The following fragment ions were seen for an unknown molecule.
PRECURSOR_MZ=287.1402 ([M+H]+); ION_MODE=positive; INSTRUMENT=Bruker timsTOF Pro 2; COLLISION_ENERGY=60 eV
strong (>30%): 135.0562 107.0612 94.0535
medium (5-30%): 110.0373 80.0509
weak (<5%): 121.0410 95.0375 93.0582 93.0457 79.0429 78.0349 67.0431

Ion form [M+H]+; neutral M computed as 287.1402 - 1.0073 = 286.1329.
Of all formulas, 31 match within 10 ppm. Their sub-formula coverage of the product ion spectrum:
C13H19FN2O4 +0.1 ppm, 100%
C16H18N2O3 +4.1 ppm, 100%
C11H19ClN6O +7.1 ppm, 100%
C13H22N2O3S -7.7 ppm, 100%
Tie-break: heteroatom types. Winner C16H18N2O3 (+4.1 ppm, RDBE 9); runner-up C13H19FN2O4 needs more element kinds.
Product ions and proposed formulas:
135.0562 C7H7N2O+, loss of C9H12O2
121.0410 C6H5N2O+, loss of C10H14O2
110.0373 C6H6O2+, loss of C10H13N2O
107.0612 C6H7N2+, loss of C10H12O3
94.0535 C5H6N2+, loss of C11H13O3
93.0457 C5H5N2+, loss of C11H14O3
80.0509 C5H6N+, loss of C11H13NO3
Structural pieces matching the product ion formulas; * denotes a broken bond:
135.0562 *CC(=O)Nc1cccnc1
121.0410 *C(=O)Nc1cccnc1
110.0373 *Oc1ccc(O*)cc1
94.0535 *Nc1cccnc1
Final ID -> CCCOc1ccc(OCC(=O)Nc2cccnc2)cc1 | C16H18N2O3
